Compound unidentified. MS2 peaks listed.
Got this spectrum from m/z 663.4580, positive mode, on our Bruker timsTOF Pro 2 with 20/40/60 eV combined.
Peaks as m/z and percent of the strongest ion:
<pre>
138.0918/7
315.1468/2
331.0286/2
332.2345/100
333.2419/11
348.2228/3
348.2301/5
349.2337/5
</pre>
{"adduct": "[2M+H]+", "precursor_ion": "C38H59N6O4+", "fragments": "332.2345 C19H30N3O2+; 138.0918 C8H12NO+", "formula": "C19H29N3O2", "rdbe": "7", "smiles": "C1C(C(=O)N2CC3CCC(NC(=O)CC=C)C3C2)C2CCN1CC2", "name": "N-(2-{1-azabicyclo[2.2.2]octane-3-carbonyl}-octahydrocyclopenta[c]pyrrol-4-yl)but-3-enamide"}
